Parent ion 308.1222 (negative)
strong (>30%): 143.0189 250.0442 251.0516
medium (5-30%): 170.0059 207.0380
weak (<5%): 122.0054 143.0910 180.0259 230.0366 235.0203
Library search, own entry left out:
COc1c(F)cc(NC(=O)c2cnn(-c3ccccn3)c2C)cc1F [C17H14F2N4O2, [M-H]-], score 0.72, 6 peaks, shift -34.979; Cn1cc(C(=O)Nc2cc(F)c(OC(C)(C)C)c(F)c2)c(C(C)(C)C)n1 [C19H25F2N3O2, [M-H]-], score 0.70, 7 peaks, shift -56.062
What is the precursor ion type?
[M-H]-
Anyone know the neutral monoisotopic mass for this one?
309.1289
Predicted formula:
C15H17F2N3O2
Fragmentation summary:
251.0516 C11H7F2N3O2-, 250.0442 C11H6F2N3O2-, 230.0366 C11H5FN3O2-, 207.0380 C10H5F2N2O-, 170.0059 C7H2F2NO2-, 143.0189 C6H3F2NO-
What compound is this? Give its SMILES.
n1(C)cc(C(=O)Nc2cc(F)c(OC(C)(C)C)c(F)c2)cn1
MS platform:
Bruker timsTOF Pro 2
Which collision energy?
40 eV
CCS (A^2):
176.5
